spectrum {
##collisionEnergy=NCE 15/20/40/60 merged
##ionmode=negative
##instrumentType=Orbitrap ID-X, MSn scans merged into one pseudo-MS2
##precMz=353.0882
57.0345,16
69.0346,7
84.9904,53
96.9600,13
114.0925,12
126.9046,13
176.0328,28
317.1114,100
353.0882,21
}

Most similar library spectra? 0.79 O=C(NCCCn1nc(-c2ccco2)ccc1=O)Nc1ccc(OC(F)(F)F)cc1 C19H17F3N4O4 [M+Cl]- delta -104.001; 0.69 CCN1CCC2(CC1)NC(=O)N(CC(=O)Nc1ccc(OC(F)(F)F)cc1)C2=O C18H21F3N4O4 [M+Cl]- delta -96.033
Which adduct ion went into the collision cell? [M+Cl]-
Molecular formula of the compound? C14H17F3N2O3
Interpreted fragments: 317.1114 C14H16F3N2O3-; 176.0328 C7H5F3NO-; 114.0925 C6H12NO-; 84.9904 CF3O-; 57.0345 C3H5O-
What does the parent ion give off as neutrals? ClH (hydrogen chloride) to 317.1114
RDBE: 6
List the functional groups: alcohol, urea, benzene ring, piperidine, trifluoromethyl
Connectivity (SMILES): C(F)(F)(F)Oc1ccc(NC(=O)N2CCC(C)(O)CC2)cc1
